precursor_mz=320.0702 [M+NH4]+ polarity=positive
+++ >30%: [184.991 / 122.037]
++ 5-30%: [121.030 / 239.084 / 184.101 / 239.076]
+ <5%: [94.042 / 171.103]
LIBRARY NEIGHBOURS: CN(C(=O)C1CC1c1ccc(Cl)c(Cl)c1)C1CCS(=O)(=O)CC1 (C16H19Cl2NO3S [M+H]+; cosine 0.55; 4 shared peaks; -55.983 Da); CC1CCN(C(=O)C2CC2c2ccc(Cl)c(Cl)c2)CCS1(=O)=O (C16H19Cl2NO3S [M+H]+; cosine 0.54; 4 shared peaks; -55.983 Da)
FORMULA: C14H10N2O4S
GROUPS: aniline nitrogen; nitrile; sulfonamide; benzene ring
SMILES: N#Cc1ccccc1NS(=O)(=O)c1ccc2c(c1)OCO2
NAME: N-(2-cyanophenyl)-1,3-dioxaindane-5-sulfonamide
INSTRUMENT: Bruker timsTOF Pro 2
COLLISION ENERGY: 20 eV
CCS: 171.2
